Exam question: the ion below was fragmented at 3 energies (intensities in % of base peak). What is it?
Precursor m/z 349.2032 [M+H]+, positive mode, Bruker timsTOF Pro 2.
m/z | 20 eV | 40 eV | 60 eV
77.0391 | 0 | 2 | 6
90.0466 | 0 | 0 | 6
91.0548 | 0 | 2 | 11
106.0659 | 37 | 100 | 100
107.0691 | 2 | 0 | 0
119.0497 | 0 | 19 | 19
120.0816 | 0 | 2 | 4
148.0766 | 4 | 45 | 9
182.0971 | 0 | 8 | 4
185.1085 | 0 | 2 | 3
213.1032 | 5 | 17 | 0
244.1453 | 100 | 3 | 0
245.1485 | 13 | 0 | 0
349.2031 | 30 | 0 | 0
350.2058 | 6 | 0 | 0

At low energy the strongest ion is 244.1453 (C14H18N3O+), but at high energy 106.0659 (C7H8N+) outgrows it.
Which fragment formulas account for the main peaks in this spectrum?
244.1453 C14H18N3O+, 213.1032 C13H13N2O+, 148.0766 C9H10NO+, 119.0497 C8H7O+, 106.0659 C7H8N+, 91.0548 C7H7+
Top-ranked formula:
C21H24N4O
Putative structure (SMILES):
Cc1cc(C)n(Cc2cccc(C(=O)N(C)CCc3ccncc3)c2)n1
